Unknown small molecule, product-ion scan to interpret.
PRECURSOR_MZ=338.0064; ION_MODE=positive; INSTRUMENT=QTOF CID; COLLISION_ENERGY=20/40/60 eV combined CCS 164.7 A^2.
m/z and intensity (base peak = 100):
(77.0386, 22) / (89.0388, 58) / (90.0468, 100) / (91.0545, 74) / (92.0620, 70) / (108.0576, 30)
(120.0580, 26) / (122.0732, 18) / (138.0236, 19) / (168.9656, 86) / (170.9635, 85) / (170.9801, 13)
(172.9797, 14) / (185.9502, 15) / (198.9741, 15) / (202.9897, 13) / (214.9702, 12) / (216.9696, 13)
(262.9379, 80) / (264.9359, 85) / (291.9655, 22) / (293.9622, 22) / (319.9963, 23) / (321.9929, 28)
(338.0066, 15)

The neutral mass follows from [M+H]+ as 338.0064 - 1.0073 = 336.9991 Da.
Elemental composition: C11H16BrNO4S, +2.3 ppm, RDBE 4.
Explained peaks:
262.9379 C8H8BrO3S+, loss of C3H9NO
168.9656 C7H6Br+, loss of C4H11NO4S
92.0620 C7H8+, loss of C4H9BrNO4S
91.0545 C7H7+, loss of C4H10BrNO4S
90.0468 C7H6+, loss of C4H11BrNO4S
Formula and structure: C11H16BrNO4S; COc1cc(C)c(Br)cc1S(=O)(=O)NCCCO
